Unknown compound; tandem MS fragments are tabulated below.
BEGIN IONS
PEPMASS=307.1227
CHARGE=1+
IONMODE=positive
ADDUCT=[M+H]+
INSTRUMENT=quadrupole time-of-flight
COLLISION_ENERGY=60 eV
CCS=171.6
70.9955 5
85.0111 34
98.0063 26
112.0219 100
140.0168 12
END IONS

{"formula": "C14H18N4O2S", "groups": "amide; pyrrolidine; thiazole", "name": "1-[2-(5-ethyl-1,2,4-oxadiazol-3-yl)pyrrolidin-1-yl]-3-(1,3-thiazol-4-yl)propan-1-one", "smiles": "C(C)c1nc(C2CCCN2C(=O)CCc2cscn2)no1"}
